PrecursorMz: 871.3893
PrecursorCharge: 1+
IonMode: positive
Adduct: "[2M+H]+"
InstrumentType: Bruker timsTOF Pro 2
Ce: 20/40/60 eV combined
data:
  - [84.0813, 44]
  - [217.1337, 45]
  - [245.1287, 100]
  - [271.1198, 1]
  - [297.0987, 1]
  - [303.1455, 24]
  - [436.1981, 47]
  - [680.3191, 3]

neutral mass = 435.1907
formula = C23H25N5O4
precursor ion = C46H51N10O8+
smiles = COC(=O)c1n[nH]c2ccc(NC(=O)C3(NC(=O)NCc4ccccc4)CCCC3)cc12
